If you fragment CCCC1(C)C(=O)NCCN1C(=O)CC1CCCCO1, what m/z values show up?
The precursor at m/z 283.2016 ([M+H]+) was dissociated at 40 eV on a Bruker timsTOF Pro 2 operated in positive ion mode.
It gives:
large [>30%]	85.066 [C5H9O+] / 129.139 [C7H17N2+] / 140.108 [C8H14NO+] / 170.118 [C9H16NO2+]
medium [5-30%]	86.061 [C4H8NO+] / 86.097 [C5H12N+] / 97.066 [C6H9O+] / 139.124 [C8H15N2+]
